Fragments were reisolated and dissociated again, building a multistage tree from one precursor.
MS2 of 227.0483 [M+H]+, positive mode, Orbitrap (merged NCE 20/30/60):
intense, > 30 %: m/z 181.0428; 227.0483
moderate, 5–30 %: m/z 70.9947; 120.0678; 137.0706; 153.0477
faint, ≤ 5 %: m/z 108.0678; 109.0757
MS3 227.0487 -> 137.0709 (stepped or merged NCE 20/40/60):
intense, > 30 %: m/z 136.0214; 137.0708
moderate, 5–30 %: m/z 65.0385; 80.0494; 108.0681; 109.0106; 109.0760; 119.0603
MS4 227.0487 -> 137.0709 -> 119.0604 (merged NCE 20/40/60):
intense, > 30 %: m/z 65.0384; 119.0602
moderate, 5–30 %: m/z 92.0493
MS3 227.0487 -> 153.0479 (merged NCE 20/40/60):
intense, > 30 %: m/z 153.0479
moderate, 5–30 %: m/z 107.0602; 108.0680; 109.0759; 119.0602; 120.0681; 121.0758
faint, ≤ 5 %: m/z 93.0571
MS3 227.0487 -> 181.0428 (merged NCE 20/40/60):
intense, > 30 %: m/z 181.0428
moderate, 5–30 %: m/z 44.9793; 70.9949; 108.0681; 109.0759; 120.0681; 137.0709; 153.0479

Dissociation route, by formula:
C9H11N2O3S+ -(C2H2O3)-> C7H9N2S+
C9H11N2O3S+ -(CH2O2)-> C8H9N2OS+
Which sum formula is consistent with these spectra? C9H10N2O3S
Can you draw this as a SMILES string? O=C(O)Cc1csc(N2CCCC2=O)n1
